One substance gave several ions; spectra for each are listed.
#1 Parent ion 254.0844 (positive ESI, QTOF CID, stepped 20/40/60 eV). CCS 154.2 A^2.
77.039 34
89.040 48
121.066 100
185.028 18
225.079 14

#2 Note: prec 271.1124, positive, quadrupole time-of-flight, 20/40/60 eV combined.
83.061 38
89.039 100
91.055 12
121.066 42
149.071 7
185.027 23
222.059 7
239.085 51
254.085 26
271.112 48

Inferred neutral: 270.1037 from 254.0844 as [M+H-NH3]+; 270.1051 from 271.1124 as [M+H]+
Molecular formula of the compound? C12H18N2O3S. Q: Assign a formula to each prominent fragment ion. from the [M+H]+ precursor, 254.085 C12H16NO3S+, 239.085 C11H15N2O2S+, 121.066 C8H9O+, 89.039 C7H5+, 83.061 C4H7N2+. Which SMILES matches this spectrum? S(=O)(=O)(c1cccc(COC)c1)N1CCC(N)C1.
